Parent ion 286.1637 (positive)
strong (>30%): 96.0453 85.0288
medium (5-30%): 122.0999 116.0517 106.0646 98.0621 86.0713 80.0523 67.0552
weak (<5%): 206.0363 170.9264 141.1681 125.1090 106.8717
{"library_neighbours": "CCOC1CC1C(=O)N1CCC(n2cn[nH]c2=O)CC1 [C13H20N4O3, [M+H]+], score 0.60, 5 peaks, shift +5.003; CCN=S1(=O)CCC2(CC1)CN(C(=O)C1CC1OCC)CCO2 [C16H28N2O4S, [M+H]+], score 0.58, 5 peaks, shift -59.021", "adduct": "[M+H]+", "formula": "C14H23NO5", "smiles": "CCOC1CC1C(=O)N(CCC(=O)O)C1CCOCC1", "instrument": "Bruker timsTOF Pro 2", "collision_energy": "60 eV", "ccs": "165.9"}
